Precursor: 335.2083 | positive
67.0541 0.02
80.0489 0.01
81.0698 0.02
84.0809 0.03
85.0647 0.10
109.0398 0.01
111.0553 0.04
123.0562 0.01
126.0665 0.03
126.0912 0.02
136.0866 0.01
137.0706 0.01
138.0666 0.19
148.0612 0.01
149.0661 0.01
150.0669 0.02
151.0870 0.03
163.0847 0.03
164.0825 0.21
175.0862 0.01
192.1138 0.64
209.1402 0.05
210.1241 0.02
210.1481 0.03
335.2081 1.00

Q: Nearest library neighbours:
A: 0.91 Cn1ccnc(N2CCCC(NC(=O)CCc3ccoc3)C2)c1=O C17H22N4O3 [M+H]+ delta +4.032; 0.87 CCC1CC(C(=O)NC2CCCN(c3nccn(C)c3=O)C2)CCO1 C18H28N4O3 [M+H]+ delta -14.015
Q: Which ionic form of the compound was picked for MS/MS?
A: [M+H]+
Q: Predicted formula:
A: C17H26N4O3
Q: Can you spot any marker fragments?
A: 84.0809 = tetrahydropyridinium (piperidine type)
Q: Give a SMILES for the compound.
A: Cn1ccnc(N2CCCC(NC(=O)CC3CCCCO3)C2)c1=O
Q: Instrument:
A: Bruker timsTOF Pro 2
Q: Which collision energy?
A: stepped 20/40/60 eV
Q: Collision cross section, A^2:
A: 180.0
